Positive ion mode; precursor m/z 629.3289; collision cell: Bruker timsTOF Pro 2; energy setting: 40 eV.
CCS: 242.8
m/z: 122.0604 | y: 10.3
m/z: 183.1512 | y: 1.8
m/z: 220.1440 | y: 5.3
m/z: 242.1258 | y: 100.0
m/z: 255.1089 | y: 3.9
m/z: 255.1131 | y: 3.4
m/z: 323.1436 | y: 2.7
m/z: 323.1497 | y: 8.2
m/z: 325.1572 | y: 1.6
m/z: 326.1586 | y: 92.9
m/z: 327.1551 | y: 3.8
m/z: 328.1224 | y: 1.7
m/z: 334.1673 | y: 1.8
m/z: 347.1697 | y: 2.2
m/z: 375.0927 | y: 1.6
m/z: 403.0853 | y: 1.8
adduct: [2M+Na]+
formula: C15H21N5O2
smiles: Cc1noc(C2CN(C(=O)c3ccc(C)n3C)CCN2C)n1
